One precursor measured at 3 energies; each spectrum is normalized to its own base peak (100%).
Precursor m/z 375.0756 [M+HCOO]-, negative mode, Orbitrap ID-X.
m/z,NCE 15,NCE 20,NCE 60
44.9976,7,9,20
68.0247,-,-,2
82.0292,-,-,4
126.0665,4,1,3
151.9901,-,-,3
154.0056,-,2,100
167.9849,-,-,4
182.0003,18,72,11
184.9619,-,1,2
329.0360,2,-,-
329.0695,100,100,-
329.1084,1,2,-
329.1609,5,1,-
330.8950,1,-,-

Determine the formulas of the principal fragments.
329.0695 C17H14ClN2O3-
Give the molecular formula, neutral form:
C17H15ClN2O3
Annotated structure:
O=C(Cn1c(=O)oc2ccc(Cl)cc21)NC(C)c1ccccc1
